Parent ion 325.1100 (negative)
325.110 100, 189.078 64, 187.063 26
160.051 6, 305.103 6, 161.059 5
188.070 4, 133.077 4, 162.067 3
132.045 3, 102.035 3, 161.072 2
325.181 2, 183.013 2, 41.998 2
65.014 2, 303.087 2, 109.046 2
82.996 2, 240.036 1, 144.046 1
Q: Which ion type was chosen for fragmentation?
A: [M-H]-
Q: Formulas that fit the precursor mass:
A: C9H19FN6O4S (+0.1 ppm), C17H15FN4O2 (-1.9 ppm), C12H15F5N4O (+2.1 ppm), C12H18N6O3S (+3.6 ppm), C10H15FN10S (-4.0 ppm); 31 CHNOPSFCl formulas within 5 ppm
Q: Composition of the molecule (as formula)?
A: C17H15FN4O2
Q: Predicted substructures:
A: amide, benzene ring, pyrazole, pyrimidine, aryl fluoride
Q: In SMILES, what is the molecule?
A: O=C(Cc1ccccc1F)N1CCc2c(nc3cc[nH]n3c2=O)C1
Q: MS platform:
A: Orbitrap ID-X
Q: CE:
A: merged NCE 20/45/60
